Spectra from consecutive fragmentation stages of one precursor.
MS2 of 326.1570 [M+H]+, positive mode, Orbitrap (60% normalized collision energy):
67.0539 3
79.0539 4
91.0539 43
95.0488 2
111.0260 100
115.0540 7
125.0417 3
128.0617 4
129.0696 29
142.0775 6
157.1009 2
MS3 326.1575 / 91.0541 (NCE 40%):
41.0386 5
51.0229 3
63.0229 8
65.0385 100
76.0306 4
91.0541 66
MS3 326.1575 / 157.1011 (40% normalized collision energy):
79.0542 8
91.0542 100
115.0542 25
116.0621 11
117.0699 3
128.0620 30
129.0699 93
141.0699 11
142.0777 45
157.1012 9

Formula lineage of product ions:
C20H24NOS+, minus C13H17NOS gives C7H7+
C20H24NOS+, minus C8H11NOS gives C12H13+
- Assigned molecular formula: C20H23NOS
- Enter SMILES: Cc1ccsc1CCC(=O)N1CC2(CC(c3ccccc3)C2)C1
